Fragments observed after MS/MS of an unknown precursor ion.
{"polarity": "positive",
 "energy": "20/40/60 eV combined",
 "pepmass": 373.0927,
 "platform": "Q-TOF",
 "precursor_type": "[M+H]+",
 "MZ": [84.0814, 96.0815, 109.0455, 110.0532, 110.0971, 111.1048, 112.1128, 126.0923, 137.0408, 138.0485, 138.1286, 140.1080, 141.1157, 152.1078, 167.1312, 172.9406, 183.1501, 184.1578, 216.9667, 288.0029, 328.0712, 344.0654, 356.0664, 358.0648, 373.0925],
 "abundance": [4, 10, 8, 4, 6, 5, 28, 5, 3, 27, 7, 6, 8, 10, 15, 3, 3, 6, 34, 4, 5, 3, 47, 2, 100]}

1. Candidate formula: C16H22BrFN2O2
2. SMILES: c1cc(F)cc(Br)c1OC(C)C(=O)N1CCCC(C(C)N)C1
